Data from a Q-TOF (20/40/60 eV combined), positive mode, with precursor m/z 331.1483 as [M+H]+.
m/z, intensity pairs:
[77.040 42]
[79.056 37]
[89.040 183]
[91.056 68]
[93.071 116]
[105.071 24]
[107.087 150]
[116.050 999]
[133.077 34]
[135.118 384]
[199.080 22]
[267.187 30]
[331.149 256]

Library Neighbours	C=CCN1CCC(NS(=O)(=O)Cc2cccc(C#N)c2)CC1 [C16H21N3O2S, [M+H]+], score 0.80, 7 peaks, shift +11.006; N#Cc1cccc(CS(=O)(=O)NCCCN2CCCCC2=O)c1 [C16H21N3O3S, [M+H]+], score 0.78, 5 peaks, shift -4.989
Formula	C18H22N2O2S
Diagnostic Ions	91.056 = benzyl/tropylium; 77.040 = phenyl
Groups	nitrile; sulfonamide; benzene ring
Name	3-{[(1S,5R,7R)-10,10-dimethyl-3,3-dioxo-3lambda6-thia-4-azatricyclo[5.2.1.0,1,5]decan-4-yl]methyl}benzonitrile
Smiles	CC1(C)C2CCC13CS(=O)(=O)N(Cc1cccc(C#N)c1)C3C2
